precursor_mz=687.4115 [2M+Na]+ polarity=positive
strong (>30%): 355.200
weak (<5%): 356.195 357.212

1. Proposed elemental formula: C19H28N2O3
2. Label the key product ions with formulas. 355.200 C19H28N2NaO3+
3. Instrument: Bruker timsTOF Pro 2
4. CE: stepped 20/40/60 eV
5. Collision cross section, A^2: 256.7
